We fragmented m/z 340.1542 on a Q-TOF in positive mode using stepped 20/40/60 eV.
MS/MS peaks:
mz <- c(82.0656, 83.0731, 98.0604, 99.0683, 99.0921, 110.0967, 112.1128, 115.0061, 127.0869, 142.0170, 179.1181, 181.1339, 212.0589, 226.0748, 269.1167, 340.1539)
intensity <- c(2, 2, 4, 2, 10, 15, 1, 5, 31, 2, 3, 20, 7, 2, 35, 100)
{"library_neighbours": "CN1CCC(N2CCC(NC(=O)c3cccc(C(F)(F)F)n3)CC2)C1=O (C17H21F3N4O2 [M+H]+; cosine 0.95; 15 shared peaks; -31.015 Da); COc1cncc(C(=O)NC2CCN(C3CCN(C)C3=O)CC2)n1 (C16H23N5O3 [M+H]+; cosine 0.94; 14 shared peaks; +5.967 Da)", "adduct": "[M+H]+", "formula": "C15H22ClN5O2", "fragments": "269.1167 C12H18ClN4O+; 212.0589 C9H11ClN3O+; 181.1339 C10H17N2O+; 127.0869 C6H11N2O+; 115.0061 C4H4ClN2+; 110.0967 C7H12N+; 99.0921 C5H11N2+; 98.0604 C5H8NO+", "smiles": "CN1CCC(N2CCC(NC(=O)Cn3cc(Cl)cn3)CC2)C1=O"}
